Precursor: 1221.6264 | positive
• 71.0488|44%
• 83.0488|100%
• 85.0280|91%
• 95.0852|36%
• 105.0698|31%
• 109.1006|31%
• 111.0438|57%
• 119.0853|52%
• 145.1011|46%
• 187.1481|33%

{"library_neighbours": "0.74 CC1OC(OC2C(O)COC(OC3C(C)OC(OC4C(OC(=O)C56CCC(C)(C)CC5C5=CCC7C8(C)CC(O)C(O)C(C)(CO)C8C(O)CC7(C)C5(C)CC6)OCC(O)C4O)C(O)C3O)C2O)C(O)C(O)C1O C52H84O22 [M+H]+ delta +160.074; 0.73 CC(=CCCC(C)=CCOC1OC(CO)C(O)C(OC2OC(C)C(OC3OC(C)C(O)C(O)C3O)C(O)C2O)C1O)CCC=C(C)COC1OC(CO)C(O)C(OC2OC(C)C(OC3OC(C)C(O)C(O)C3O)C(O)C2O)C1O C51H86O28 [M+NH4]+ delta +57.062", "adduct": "[M+H]+", "neutral_mass": "1220.6190", "formula": "C59H96O26", "class": "Lipids and lipid-like molecules > Prenol lipids > Terpene glycosides", "np_class": "Terpenoids; Triterpenoids; Oleanane triterpenoids", "smiles": "CC1OC(OC2C(O)COC(OC3C(C)OC(OC4C(OC(=O)C56CCC(C)(C)CC5C5=CCC7C8(C)CC(O)C(OC9OC(C)C(O)C(O)C9O)C(C)(CO)C8CCC7(C)C5(C)CC6O)OC(C)C(O)C4O)C(O)C3O)C2O)C(O)C(O)C1O", "main_family": "Asteraceae", "instrument": "Orbitrap ID-X", "collision_energy": "NCE 60"}
